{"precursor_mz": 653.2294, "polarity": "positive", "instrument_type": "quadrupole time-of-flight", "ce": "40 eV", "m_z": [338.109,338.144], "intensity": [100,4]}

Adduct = [2M+Na]+
Neutral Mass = 315.1195
Formula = C14H16F3N3O2
